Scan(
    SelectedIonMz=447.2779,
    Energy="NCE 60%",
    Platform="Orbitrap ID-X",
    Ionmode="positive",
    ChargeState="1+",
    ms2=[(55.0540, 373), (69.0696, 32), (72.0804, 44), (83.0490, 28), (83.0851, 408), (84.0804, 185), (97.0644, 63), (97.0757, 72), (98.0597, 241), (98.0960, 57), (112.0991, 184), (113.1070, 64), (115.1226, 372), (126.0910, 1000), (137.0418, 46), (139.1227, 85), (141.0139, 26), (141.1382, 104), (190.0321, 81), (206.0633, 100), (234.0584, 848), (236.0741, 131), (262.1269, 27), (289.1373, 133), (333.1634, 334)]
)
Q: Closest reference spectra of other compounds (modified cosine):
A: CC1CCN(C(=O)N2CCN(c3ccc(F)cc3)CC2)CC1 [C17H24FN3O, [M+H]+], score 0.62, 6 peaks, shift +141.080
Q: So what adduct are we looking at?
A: [M+H]+
Q: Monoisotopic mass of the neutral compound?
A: 446.2715
Q: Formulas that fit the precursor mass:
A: C23H40ClFN2O3 (-1.2 ppm), C24H38N4O2S (-2.1 ppm), C24H35FN4O3 (+2.9 ppm); 44 CHNOPSFCl formulas within 5 ppm
Q: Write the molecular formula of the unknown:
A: C24H38N4O2S
Q: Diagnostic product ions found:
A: 84.0804 = tetrahydropyridinium (piperidine type)
Q: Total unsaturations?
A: 8
Q: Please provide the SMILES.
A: CCN1CCN(CCNC(=O)C2CCc3sc(C(=O)N4CCC(C)CC4)cc3C2)CC1
